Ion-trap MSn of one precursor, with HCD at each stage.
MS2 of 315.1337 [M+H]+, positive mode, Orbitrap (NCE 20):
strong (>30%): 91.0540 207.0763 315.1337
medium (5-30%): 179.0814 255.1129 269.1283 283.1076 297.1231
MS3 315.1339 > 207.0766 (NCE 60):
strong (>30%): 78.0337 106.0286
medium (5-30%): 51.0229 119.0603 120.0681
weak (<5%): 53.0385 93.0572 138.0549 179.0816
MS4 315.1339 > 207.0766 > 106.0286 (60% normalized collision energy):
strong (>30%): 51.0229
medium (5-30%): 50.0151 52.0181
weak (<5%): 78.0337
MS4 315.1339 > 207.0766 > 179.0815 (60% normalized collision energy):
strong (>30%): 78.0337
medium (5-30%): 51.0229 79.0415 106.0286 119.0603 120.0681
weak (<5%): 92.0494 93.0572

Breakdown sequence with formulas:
C17H19N2O4+ -(C7H8O)-> C10H11N2O3+ -(CO)-> C9H11N2O2+
formula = C17H18N2O4
smiles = Cc1ncc(C=C(CC(=O)O)C(=O)OC)n1Cc1ccccc1
